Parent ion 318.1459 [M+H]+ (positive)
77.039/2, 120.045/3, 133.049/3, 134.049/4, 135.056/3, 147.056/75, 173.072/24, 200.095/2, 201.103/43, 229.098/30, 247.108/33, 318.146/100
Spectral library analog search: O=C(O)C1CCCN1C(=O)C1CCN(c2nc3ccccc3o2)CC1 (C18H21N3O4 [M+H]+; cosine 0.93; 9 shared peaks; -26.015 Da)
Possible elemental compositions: C10H25Cl2N5O2 (+0.3 ppm), C9H16F5N7 (-0.4 ppm), C13H26ClF2NOS (-1.7 ppm), C16H19N3O4 (+3.4 ppm), C15H22F2NO2P (+9.5 ppm); 41 CHNOPSFCl formulas within 10 ppm
Candidate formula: C16H19N3O4
Peak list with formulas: 247.108 C13H15N2O3+; 229.098 C13H13N2O2+; 201.103 C12H13N2O+; 173.072 C10H9N2O+; 147.056 C8H7N2O+
Diagnostic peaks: 77.039 = phenyl
rdbe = 9
Which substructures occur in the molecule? ester; amide; benzene ring; piperidine
Propose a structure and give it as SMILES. CC(OC(=O)C1CCN(c2nc3ccccc3o2)CC1)C(N)=O
Which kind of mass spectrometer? Bruker timsTOF Pro 2
Which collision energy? 20/40/60 eV combined
CCS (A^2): 166.1
